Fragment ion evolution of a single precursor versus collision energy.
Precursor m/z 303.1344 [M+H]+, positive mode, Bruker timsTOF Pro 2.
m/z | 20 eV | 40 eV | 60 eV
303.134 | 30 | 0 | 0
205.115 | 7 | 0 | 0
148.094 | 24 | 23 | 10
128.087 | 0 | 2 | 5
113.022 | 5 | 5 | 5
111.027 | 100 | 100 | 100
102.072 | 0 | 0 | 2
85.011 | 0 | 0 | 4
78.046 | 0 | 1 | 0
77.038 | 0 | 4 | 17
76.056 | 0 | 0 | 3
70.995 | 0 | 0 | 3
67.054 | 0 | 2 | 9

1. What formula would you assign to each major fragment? 148.094 C7H12F2N+, 111.027 C6H7S+
2. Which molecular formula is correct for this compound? C14H20F2N2OS
3. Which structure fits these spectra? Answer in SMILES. Cc1ccsc1CNC(=O)CN1CCC(F)(F)C(C)C1
